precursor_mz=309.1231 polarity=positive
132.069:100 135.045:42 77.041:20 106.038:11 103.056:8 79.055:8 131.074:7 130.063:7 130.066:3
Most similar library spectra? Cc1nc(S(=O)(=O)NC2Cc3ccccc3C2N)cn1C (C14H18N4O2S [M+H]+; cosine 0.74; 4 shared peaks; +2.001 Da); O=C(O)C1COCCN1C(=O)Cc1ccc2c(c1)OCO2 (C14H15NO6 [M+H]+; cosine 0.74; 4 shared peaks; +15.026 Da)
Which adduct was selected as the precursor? [M+H]+
Molecular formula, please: C18H16N2O3
Determine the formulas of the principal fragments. 135.045 C8H7O2+, 132.069 C8H8N2+, 77.041 C6H5+
Can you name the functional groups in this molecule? amide; benzene ring; indole
Putative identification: 2-(1,3-dioxaindan-5-yl)-N-(5-methyl-1H-indol-6-yl)acetamide
Structure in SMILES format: Cc1cc2cc[nH]c2cc1NC(=O)Cc1ccc2c(c1)OCO2
Which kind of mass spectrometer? Bruker timsTOF Pro 2
CE: 60 eV
Collision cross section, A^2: 173.8
